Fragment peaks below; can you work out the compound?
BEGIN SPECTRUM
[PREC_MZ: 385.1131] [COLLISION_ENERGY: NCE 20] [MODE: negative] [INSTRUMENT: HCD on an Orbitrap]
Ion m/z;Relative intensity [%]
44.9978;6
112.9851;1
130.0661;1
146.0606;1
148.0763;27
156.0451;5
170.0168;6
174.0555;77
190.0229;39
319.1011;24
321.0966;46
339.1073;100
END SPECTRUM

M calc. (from [M+HCOO]-): 385.1131 - 44.9982 = 340.1149 Da
Taking C15H15F3N4O2 from the 37 candidates at 5 ppm (+0.5 ppm error, RDBE 9).
Sub-formulas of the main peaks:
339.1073 C15H14F3N4O2-, loss of formic acid from the adduct (CH2O2)
321.0966 C15H12F3N4O-, loss of CH4O3
319.1011 C15H13F2N4O2-, loss of CH3FO2
190.0229 C6H3F3N3O-, loss of C10H13NO3
174.0555 C10H8NO2-, loss of C6H8F3N3O2
170.0168 C6H2F2N3O-, loss of C10H14FNO3
148.0763 C9H10NO-, loss of C7H6F3N3O3
Annotation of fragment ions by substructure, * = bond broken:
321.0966 *C1Cc2ccccc2C1NC(=O)Nc1cnn(CC(F)(F)F)c1
190.0229 *C(=O)Nc1cnn(CC(F)(F)F)c1
174.0555 *C(=O)NC1c2ccccc2CC1O
148.0763 *NC1c2ccccc2CC1O
These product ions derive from O=C(Nc1cnn(CC(F)(F)F)c1)NC1c2ccccc2CC1O, molecular formula C15H15F3N4O2.
